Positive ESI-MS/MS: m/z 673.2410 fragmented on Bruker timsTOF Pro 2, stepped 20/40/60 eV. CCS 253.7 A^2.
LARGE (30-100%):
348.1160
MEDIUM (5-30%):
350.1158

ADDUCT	[2M+Na]+
FORMULA	C15H20FN3O2S
